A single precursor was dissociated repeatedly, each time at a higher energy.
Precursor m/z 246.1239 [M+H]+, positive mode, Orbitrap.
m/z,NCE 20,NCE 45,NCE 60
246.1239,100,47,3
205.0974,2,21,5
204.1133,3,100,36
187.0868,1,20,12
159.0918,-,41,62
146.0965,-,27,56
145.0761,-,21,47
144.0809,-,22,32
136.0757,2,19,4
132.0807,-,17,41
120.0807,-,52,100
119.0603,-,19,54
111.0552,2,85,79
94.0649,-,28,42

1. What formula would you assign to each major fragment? 204.1133 C11H14N3O+, 187.0868 C11H11N2O+, 159.0918 C10H11N2+, 146.0965 C10H12N+, 145.0761 C9H9N2+, 144.0809 C10H10N+, 136.0757 C8H10NO+, 132.0807 C9H10N+
2. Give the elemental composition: C13H15N3O2
3. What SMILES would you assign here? CC(=O)Nc1ccc(C2=NNC(=O)CC2C)cc1
